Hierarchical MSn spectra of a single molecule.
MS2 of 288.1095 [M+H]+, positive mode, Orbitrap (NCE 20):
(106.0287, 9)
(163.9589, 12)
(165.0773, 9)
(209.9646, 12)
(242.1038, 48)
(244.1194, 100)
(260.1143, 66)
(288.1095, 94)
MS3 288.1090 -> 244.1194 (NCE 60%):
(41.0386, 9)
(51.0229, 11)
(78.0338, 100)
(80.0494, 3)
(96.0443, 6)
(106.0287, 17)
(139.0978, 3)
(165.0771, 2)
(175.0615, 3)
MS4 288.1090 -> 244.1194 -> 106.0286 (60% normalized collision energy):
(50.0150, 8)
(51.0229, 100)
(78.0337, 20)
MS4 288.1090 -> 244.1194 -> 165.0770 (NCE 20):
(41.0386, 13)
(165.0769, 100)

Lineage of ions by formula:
C13H14N5O3+ -(CO2)-> C12H14N5O+ -(C6H10N4)-> C6H4NO+
C13H14N5O3+ -(CO2)-> C12H14N5O+ -(C5H5N)-> C7H9N4O+
1. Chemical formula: C13H13N5O3
2. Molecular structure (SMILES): Cc1nnc(NC(=O)c2ccc(C(=O)O)nc2)n1C1CC1
